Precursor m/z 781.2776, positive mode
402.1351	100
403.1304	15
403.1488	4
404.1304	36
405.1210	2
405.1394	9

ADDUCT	[2M+Na]+
FORMULA	C22H22ClN3O
INSTRUMENT	Bruker timsTOF Pro 2
COLLISION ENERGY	60 eV
CCS	277.0
